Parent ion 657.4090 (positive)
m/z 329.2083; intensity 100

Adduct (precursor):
[2M+H]+
Q: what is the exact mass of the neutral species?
328.2012
Which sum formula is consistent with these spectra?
C17H24N6O
MS2 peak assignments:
329.2083 C17H25N6O+
Instrument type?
Bruker timsTOF Pro 2
Collision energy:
20 eV
CCS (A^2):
248.7
